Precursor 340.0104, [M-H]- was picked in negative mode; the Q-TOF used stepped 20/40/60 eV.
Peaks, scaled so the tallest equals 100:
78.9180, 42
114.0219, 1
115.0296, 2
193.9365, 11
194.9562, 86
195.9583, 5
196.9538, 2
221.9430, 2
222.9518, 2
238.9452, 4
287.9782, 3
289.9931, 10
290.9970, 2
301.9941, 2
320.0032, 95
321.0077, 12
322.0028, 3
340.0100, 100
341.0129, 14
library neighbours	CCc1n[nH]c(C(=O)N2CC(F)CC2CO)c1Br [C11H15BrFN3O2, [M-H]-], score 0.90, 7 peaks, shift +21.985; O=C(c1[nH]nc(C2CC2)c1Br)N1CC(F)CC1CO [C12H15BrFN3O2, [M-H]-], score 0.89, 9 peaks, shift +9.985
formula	C13H13BrFN3O2
fragments	320.0032 C13H11BrN3O2-, 194.9562 C7H4BrN2-, 78.9180 Br-
groups	amide; alcohol; benzene ring; pyrrolidine; pyrazole; aryl bromide
smiles	O=C(c1n[nH]c2ccc(Br)cc12)N1CC(F)CC1CO
